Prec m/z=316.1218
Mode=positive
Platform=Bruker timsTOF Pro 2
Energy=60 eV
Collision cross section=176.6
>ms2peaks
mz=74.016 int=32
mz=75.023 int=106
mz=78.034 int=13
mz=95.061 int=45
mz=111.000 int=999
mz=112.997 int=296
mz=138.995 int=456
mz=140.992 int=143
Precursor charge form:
[M+H]+
Give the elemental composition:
C17H18ClN3O
Which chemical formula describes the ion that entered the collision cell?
C17H19ClN3O+
Main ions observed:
138.995 C7H4ClO+, 111.000 C6H4Cl+, 75.023 C6H3+
Structure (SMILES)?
c1ccncc1NC1CCN(C(=O)c2cccc(Cl)c2)CC1
